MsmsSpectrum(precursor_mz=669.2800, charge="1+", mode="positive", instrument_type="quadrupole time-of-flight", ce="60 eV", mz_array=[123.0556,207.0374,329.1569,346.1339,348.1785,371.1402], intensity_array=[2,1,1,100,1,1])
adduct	[2M+Na]+
formula	C16H19F2N3O2
smiles	O=C1CCCC(C(=O)N2CCN(c3c(F)cccc3F)CC2)N1
name	(6R)-6-[4-(2,6-difluorophenyl)piperazine-1-carbonyl]piperidin-2-one
